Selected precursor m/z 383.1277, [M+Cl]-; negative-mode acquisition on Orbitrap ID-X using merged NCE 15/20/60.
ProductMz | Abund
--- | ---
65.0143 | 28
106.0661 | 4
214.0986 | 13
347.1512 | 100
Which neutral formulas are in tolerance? C14H27F3O4S (+0.2 ppm), C16H25FO7 (-0.4 ppm), C20H20N4O2 (-0.9 ppm), C13H20N10S (-2.9 ppm), C17H26F2O3S (+3.5 ppm); 31 CHNOPSFCl formulas within 5 ppm. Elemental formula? C20H20N4O2. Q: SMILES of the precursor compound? Cc1ccccc1NC(=O)c1cc(C(=O)Nc2ccccc2C)n(C)n1.
